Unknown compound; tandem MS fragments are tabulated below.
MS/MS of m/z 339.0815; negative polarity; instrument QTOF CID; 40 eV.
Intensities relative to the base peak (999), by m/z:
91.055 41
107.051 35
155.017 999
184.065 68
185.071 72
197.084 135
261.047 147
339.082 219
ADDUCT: [M-H]-
FORMULA: C18H16N2O3S
SMILES: Cc1cccc(S(=O)(=O)Nc2ccc(Oc3ccncc3)cc2)c1
